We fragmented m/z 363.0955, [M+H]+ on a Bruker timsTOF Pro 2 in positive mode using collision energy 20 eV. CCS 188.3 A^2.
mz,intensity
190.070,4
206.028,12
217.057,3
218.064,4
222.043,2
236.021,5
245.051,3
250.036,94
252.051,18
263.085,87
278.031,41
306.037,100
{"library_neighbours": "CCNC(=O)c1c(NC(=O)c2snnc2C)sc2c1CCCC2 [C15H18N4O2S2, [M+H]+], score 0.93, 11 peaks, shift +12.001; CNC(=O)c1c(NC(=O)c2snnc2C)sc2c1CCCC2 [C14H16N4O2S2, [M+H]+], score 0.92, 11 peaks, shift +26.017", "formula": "C16H18N4O2S2", "smiles": "C=CCNC(=O)c1c(NC(=O)c2snnc2C)sc2c1CCCC2"}
